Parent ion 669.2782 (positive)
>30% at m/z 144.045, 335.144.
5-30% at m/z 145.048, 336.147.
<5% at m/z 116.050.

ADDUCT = [2M+H]+
FORMULA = C17H22N2O3S
GROUPS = amide; sulfone; benzene ring; indole
SMILES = CN(C(=O)c1cccc2cc[nH]c12)C1CCCCC1S(C)(=O)=O
INSTRUMENT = Bruker timsTOF Pro 2
COLLISION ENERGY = stepped 20/40/60 eV
CCS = 236.9
